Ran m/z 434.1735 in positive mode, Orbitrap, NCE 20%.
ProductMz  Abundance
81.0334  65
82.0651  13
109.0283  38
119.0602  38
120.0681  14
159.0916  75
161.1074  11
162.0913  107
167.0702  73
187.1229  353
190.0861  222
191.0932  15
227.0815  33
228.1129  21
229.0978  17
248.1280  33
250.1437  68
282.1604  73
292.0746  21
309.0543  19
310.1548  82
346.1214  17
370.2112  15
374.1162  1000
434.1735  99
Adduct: [M+H]+
Formula: C21H27N3O5S
Smiles: CC(C)OCc1ccc(C(=O)N2CCC(N3c4ccccc4N(C)S3(=O)=O)CC2)o1
